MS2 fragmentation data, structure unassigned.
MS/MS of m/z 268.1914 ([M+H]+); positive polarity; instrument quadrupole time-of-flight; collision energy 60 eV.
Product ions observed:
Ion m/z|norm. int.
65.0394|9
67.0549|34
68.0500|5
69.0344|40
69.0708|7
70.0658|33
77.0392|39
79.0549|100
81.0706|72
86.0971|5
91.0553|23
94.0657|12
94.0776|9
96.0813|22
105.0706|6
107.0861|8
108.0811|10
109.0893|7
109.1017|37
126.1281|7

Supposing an [M+H]+ ion, M works out to 268.1914 - 1.0073 = 267.1841 Da.
Got 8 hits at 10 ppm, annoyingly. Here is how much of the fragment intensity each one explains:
C15H25NO3 +2.5 ppm, 100%
C9H26N5O2P +6.4 ppm, 14%
C13H22FN5 -6.7 ppm, 92%
C8H22FN7O2 +8.3 ppm, 14%
The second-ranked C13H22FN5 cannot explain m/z 69.0344, whereas C15H25NO3 assigns it as C4H5O+.
Fragment-based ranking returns C15H25NO3; error = +2.5 ppm, RDBE = 4.
The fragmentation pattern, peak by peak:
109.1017 C8H13+, loss of C7H13NO3
81.0706 C6H9+, loss of C9H17NO3
79.0549 C6H7+, loss of C9H19NO3
77.0392 C6H5+, loss of C9H21NO3
69.0344 C4H5O+, loss of C11H21NO2
The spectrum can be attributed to rac-(2R,3S)-2-ethenyl-N-(2,2,5,5-tetramethyloxolan-3-yl)oxolane-3-carboxamide, C15H25NO3, C(=C)C1OCCC1C(=O)NC1CC(C)(C)OC1(C)C.
